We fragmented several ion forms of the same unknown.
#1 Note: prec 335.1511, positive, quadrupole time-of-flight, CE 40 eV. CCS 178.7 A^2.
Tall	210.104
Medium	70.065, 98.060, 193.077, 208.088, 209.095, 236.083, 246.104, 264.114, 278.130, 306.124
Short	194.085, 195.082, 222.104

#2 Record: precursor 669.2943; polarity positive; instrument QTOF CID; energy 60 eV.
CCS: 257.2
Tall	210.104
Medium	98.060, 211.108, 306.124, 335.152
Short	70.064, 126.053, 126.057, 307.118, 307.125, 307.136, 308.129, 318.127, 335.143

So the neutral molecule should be 334.1438 from 335.1511 as [M+H]+, 334.1435 from 669.2943 as [2M+H]+.
Question: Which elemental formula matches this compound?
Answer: C19H18N4O2
Question: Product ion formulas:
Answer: from the [M+H]+ precursor, 306.124 C18H16N3O2+; 264.114 C16H14N3O+; 210.104 C13H12N3+; 208.088 C13H10N3+; 98.060 C5H8NO+
Question: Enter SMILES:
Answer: O=C1CCC(C(=O)Nc2ccc(-n3ncc4ccccc43)cc2)CN1
